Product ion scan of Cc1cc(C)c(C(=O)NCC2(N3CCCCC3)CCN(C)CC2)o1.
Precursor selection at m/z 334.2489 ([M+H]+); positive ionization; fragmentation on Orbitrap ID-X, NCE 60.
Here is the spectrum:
major, >30% at m/z 123.0436.
moderate, 5-30% at m/z 44.0493 110.0960.
minor, <5% at m/z 67.0539 82.0647 95.0726 108.0804.
